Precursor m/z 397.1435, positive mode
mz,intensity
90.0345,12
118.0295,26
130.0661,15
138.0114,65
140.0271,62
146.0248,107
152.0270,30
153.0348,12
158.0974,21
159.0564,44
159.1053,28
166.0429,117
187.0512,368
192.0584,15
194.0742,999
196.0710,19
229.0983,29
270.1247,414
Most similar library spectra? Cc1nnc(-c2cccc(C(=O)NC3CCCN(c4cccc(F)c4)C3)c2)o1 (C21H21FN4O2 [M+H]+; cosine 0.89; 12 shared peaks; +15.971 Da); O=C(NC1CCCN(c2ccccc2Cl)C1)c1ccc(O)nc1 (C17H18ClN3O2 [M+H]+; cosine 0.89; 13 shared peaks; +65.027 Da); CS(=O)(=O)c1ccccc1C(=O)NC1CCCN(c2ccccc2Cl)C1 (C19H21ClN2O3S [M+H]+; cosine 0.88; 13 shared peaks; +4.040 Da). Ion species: [M+H]+. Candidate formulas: C14H27ClF2O8 (-0.1 ppm), C21H21ClN4O2 (+2.3 ppm), C23H21FO5 (-2.7 ppm), C14H23F3N6S2 (-3.9 ppm), C18H22ClF5N2 (-7.4 ppm); 157 CHNOPSFCl formulas within 10 ppm. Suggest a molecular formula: C21H21ClN4O2. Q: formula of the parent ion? C21H22ClN4O2+. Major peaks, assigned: 194.0742 C11H13ClN+; 166.0429 C9H9ClN+; 140.0271 C7H7ClN+; 138.0114 C7H5ClN+. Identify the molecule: N-[1-(2-chlorophenyl)piperidin-3-yl]-3-(5-methyl-1,3,4-oxadiazol-2-yl)benzamide. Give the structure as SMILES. Cc1nnc(-c2cccc(C(=O)NC3CCCN(c4ccccc4Cl)C3)c2)o1. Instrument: Bruker timsTOF Pro 2. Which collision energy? 40 eV. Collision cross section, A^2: 201.1.
